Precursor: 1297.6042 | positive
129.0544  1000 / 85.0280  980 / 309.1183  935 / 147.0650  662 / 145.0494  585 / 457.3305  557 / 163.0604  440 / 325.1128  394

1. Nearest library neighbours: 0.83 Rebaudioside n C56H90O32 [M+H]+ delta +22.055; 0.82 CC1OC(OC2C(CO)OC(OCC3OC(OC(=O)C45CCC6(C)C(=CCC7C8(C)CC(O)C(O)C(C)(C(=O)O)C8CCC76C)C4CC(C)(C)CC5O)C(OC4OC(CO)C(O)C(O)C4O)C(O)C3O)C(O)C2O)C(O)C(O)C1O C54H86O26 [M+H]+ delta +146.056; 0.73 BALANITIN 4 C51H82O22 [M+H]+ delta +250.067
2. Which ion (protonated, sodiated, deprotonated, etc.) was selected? [M+H]+
3. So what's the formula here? C60H96O30
4. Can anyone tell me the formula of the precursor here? C60H97O30+
5. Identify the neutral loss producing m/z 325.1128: C48H76O20
6. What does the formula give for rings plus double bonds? 13
7. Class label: Lipids and lipid-like molecules > Prenol lipids > Terpene glycosides
8. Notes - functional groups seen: carboxylic acid, ester, alcohol, glycoside
9. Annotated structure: C12CC=C3C4CC(C)(C)CCC4(C(=O)OC4OC(COC5OC(CO)C(OC6OC(C)C(O)C(O)C6O)C(O)C5O)C(O)C(O)C4OC4OC(CO)C(O)C(O)C4O)CCC3(C)C1(C)CCC1C2(C)CC(O)C(OC2OC(CO)C(O)C(O)C2O)C1(C)C(=O)O
10. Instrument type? Orbitrap ID-X
11. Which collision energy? NCE 20%
